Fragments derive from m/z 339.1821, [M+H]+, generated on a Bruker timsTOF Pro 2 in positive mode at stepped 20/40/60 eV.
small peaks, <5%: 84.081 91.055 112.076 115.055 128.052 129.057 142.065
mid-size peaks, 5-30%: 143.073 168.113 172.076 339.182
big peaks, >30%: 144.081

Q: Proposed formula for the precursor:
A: C19H23N4O2+
Q: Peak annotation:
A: 172.076 C11H10NO+, 168.113 C8H14N3O+, 144.081 C10H10N+, 143.073 C10H9N+
Q: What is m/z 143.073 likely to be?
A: C10H9N+
Q: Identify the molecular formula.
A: C19H22N4O2
Q: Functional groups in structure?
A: amide, benzene ring, indole, piperidine
Q: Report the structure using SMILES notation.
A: Cc1noc(C2CCN(C(=O)Cc3c[nH]c4cccc(C)c34)CC2)n1
